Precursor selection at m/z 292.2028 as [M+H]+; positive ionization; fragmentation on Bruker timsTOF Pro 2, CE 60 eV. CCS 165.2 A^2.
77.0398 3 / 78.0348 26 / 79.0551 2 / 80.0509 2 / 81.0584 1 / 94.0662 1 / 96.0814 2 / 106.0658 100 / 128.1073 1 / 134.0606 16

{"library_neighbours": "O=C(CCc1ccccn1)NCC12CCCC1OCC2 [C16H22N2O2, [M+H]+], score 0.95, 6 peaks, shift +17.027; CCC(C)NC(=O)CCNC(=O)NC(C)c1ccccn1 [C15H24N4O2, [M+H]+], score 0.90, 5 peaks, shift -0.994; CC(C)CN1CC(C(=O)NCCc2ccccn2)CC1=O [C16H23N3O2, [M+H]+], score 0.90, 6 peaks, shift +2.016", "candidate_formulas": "C9H25N9S (+0.6 ppm), C16H25N3O2 (+2.9 ppm), C13H29N3O2S (-8.7 ppm); 9 CHNOPSFCl formulas within 10 ppm", "formula": "C16H25N3O2", "smiles": "COC1CC(CN(C)C(=O)CCc2ccccn2)N(C)C1"}
